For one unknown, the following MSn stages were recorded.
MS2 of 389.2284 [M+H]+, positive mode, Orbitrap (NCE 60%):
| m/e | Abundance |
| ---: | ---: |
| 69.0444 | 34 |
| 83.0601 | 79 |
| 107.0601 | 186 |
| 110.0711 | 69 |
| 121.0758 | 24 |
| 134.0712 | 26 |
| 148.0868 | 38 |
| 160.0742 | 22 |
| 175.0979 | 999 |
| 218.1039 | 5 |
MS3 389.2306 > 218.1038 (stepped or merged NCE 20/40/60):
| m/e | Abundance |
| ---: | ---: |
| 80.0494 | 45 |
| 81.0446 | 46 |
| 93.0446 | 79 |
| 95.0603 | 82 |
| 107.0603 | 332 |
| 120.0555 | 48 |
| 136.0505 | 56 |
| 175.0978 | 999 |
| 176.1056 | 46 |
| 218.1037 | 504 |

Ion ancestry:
C19H29N6O3+ -(C9H17NO2)-> C10H12N5O+
{"formula": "C19H28N6O3", "smiles": "CC(NC(=O)NC(c1nccn1C)c1nccn1C)C1CC(C(=O)O)C1(C)C"}
